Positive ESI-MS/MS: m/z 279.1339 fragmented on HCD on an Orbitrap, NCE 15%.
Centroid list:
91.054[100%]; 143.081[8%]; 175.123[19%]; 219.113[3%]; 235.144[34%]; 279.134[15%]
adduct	[M+H]+
formula	C14H18N2O4
smiles	COC(=O)C1CNCCN1C(=O)OCc1ccccc1
